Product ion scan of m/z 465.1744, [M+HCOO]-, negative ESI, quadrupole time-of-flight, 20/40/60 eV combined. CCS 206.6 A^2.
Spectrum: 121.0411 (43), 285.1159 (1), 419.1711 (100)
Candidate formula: C21H23F3N4O2. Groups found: amide, tertiary amine, benzene ring, pyridine, piperazine, trifluoromethyl. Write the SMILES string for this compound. O=C(NCCC(=O)N1CCN(Cc2cccc(C(F)(F)F)c2)CC1)c1ccncc1.
